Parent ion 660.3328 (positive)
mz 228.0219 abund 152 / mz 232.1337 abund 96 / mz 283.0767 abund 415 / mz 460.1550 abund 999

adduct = [M+H]+
formula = C36H51Cl2N3O4
precursor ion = C36H52Cl2N3O4+
class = Piperazines
smiles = CCCCCCCCCCCC(=O)OCN1C(=O)CCc2ccc(OCCCCN3CCN(c4cccc(Cl)c4Cl)CC3)cc21
name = Aripiprazole lauroxil
instrument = Orbitrap ID-X
collision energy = 20% (normalized)
